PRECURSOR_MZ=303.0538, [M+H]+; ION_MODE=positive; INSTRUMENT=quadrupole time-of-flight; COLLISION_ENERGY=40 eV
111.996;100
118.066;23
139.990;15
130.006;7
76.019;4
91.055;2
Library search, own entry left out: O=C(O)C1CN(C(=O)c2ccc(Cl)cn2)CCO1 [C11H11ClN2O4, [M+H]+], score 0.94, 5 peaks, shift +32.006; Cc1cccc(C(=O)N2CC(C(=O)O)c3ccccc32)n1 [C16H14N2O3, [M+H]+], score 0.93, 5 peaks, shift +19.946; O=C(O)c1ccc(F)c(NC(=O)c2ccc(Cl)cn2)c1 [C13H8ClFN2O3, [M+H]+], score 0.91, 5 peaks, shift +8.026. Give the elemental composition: C15H11ClN2O3. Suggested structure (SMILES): O=C(O)C1CN(C(=O)c2ccc(Cl)cn2)c2ccccc21.
